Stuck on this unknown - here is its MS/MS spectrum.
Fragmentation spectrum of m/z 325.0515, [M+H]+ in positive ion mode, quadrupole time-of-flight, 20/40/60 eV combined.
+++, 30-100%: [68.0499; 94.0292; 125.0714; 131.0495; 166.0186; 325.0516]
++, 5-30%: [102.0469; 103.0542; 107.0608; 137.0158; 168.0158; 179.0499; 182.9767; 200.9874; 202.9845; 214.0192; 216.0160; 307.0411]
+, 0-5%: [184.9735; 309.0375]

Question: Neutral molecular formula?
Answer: C15H14Cl2N2O2
Question: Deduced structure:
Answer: CN(C(=O)c1cc[nH]c1)C1c2cc(Cl)cc(Cl)c2CC1O
